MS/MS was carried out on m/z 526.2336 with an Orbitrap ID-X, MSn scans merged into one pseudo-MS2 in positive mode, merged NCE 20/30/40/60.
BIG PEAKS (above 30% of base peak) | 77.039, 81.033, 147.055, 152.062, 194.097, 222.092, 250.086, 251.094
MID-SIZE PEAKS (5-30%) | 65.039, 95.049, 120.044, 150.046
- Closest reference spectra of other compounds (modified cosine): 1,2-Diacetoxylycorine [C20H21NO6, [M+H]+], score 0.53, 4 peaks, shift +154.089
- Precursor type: [M+H]+
- Possible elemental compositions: C31H31N3O5 (-0.1 ppm), C29H36NO6P (-3.2 ppm), C19H35N5O12 (-3.6 ppm), C29H28FN7O2 (-4.8 ppm); 156 CHNOPSFCl formulas within 5 ppm
- Write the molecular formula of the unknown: C31H31N3O5
- DBE: 18
- Class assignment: Diazanaphthalenes / Benzodiazines
- Can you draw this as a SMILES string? O=C1c2ccccc2NC(c2ccc(OC)c(COc3c(C)cc(NC(C)=O)cc3C)c2)N1Cc1ccco1
